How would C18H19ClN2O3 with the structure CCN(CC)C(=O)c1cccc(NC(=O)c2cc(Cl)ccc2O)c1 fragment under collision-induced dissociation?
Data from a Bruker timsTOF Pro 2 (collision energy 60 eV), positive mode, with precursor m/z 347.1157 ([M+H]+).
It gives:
30-100%: 92.050 [C6H6N+] 120.045 [C7H6NO+]
5-30%: 65.039 [C5H5+] 72.045 [C3H6NO+] 154.990 [C7H4ClO2+]
0-5%: 99.000 [C5H4Cl+] 100.076 [C5H10NO+] 126.995 [C6H4ClO+]
